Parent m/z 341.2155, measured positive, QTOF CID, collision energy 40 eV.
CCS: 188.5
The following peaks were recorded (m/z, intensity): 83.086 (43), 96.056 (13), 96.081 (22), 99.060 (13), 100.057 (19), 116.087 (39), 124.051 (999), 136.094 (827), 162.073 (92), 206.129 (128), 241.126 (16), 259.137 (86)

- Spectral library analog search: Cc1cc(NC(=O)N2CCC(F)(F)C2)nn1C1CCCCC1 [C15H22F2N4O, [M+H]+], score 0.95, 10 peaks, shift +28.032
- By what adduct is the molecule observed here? [M+H]+
- Candidate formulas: C14H27F3N4O2 (-1.1 ppm), C17H26F2N4O (+2.2 ppm), C15H31F2N2O2P (-2.6 ppm), C19H32O3S (+3.0 ppm), C16H34ClFN2S (-9.7 ppm); 26 CHNOPSFCl formulas within 10 ppm
- Anyone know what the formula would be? C17H26F2N4O
- Which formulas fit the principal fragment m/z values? 206.129 C11H16N3O+, 136.094 C6H12F2N+, 124.051 C5H6N3O+
- Identify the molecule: N-(1-cyclohexyl-5-methyl-1H-pyrazol-3-yl)-4-(difluoromethyl)piperidine-1-carboxamide
- Predicted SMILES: Cc1cc(NC(=O)N2CCC(C(F)F)CC2)nn1C1CCCCC1
